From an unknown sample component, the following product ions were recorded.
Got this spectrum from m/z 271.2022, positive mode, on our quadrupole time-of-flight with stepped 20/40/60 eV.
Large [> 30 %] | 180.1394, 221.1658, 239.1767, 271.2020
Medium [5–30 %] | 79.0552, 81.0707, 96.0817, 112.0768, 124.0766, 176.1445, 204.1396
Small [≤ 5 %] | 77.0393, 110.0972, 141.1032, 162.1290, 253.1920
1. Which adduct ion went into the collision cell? [M+H]+
2. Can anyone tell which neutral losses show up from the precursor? CH4O (methanol) to 239.1767
3. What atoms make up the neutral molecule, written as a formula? C14H26N2O3
4. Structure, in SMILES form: COC1(CN2CCCC(O)(CC(N)=O)C2)CCCC1
